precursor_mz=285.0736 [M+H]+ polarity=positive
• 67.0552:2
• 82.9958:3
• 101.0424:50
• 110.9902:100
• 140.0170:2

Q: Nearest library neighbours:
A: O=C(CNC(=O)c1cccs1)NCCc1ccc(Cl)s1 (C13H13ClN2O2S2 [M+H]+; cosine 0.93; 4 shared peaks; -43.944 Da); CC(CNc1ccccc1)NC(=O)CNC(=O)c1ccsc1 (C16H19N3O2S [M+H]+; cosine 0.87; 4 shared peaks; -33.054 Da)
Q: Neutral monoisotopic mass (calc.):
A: 284.0653
Q: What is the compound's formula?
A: C12H16N2O2S2
Q: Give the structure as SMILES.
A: O=C(CNC(=O)c1cccs1)NCC1CCCS1
Q: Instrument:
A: Bruker timsTOF Pro 2
Q: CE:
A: 40 eV
